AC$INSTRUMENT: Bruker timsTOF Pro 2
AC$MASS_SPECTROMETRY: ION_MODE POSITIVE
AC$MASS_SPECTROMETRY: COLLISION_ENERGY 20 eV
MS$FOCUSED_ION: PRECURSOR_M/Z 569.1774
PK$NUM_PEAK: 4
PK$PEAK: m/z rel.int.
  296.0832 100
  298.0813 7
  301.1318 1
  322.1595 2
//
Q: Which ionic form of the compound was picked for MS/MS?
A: [2M+Na]+
Q: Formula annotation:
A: C14H15N3OS
Q: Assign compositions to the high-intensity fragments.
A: 296.0832 C14H15N3NaOS+
